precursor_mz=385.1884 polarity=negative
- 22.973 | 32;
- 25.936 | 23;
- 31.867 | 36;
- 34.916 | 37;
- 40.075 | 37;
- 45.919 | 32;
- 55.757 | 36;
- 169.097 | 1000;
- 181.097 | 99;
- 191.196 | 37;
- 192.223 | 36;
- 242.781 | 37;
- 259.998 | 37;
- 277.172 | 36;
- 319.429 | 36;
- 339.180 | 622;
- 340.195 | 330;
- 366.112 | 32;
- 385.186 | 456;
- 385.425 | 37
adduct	[M+HCOO]-
formula	C19H24N4O2
neutral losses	CH2O2 (formic acid from the adduct) to 339.180
smiles	O=C(NCCc1ccc(-n2cccn2)cc1)NC1CCOC1C1CC1
instrument	Bruker timsTOF Pro 2
collision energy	20 eV
ccs	273.2
